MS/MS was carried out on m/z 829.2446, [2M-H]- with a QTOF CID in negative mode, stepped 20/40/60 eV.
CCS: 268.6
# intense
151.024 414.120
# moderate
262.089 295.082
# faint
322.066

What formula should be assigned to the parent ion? C40H31F6N10O4-
Product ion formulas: 151.024 C3H2F3N4-
How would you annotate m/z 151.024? C3H2F3N4-
Predicted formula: C20H16F3N5O2
Anyone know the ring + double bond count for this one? 14
Structure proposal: CC1=C(C(=O)Nc2ccccc2)C(c2cccc(O)c2)n2nc(C(F)(F)F)nc2N1
